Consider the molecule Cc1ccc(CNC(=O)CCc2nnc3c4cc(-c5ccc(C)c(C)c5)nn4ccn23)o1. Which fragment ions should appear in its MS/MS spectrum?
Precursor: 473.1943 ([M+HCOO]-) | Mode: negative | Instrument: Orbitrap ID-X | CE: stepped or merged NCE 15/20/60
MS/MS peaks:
Intense, >30% | 44.9976; 110.0605; 427.1885
Moderate, 5-30% | 262.1086
